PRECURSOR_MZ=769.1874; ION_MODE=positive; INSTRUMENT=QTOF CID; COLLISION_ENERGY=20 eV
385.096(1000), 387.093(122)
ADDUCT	[2M+H]+
NEUTRAL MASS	384.0892
FORMULA	C18H16N4O4S
